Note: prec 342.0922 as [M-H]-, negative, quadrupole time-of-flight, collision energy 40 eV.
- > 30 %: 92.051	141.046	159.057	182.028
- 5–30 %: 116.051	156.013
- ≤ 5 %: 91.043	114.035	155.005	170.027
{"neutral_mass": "343.0991", "precursor_ion": "C17H16N3O3S-", "fragments": "182.028 C8H8NO2S-, 170.027 C7H8NO2S-, 159.057 C9H7N2O-, 156.013 C6H6NO2S-, 155.005 C6H5NO2S-, 141.046 C9H5N2-, 116.051 C8H6N-, 92.051 C6H6N-", "formula": "C17H17N3O3S", "rdbe": "11", "groups": "amide, aniline nitrogen, sulfonamide, benzene ring, indole", "smiles": "O=C(NCCS(=O)(=O)Nc1ccccc1)c1cccc2cc[nH]c12"}
